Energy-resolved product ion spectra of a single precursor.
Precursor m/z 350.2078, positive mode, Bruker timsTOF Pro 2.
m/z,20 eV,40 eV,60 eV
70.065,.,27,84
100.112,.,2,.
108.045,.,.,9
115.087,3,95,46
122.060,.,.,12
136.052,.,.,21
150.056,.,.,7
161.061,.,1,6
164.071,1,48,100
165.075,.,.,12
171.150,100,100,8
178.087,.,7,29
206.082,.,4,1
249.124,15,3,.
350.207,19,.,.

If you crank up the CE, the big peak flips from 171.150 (C9H19N2O+) to 164.071 (C9H10NO2+).
ADDUCT: [M+H]+
FORMULA: C18H27N3O4
SMILES: CC(C(=O)Nc1ccc2c(c1)OCCO2)N(C)CC(=O)NC(C)(C)C
NAME: 2-{[(tert-butylcarbamoyl)methyl](methyl)amino}-N-(2,3-dihydro-1,4-benzodioxin-6-yl)propanamide
